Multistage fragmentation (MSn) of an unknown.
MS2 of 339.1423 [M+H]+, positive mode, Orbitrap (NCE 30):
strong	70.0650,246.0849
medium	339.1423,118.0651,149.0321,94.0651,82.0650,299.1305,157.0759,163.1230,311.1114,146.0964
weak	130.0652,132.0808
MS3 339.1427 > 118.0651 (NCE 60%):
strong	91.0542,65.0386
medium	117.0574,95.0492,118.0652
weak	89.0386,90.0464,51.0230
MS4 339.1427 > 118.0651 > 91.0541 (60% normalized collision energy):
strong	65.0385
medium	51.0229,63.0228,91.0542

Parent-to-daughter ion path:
C16H18F3N4O+ -(C8H10F3N3O)-> C8H8N+ -(CHN)-> C7H7+
Formula: C16H17F3N4O
Smiles: c1ccc(NC2CCN(C(=O)Cn3ccc(C(F)(F)F)n3)C2)cc1
